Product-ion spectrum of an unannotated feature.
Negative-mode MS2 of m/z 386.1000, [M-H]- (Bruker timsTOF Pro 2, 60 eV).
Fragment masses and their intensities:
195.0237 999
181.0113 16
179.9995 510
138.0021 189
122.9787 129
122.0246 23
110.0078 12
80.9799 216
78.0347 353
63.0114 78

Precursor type [M-H]-; M(neutral) = 386.1000 + 1.0073 = 387.1073 Da.
formula_candidates=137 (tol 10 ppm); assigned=C16H19F2N3O4S; error=+2.2 ppm; rdbe=8
Fragments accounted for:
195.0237 C8H7N2O2S-, loss of C8H11F2NO2
179.9995 C7H4N2O2S-, loss of C9H14F2NO2
Taken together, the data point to Cn1c(=O)c2cc(C(=O)NCC3(O)CCC(F)(F)CC3)sc2n(C)c1=O (C16H19F2N3O4S).
